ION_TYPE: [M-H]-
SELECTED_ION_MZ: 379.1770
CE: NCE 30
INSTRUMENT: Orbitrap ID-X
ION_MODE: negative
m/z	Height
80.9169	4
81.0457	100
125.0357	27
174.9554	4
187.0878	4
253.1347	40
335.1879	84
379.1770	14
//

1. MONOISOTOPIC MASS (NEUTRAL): 380.1848
2. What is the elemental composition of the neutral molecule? C21H24N4O3
3. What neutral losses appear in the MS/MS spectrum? CO2 (carbon dioxide) to 335.1879
4. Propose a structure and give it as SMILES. Cc1cc(C)c2cc(C(=O)N3CCC(n4ncc(C(=O)O)c4C)CC3)[nH]c2c1
